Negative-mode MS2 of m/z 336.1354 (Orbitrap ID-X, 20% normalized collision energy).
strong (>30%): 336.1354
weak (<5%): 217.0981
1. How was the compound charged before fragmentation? [M-H]-
2. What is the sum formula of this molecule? C19H19N3O3
3. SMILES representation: C(=O)(c1ccc(C(=O)Nc2ccccc2)cc1)N1CCNC(=O)CC1
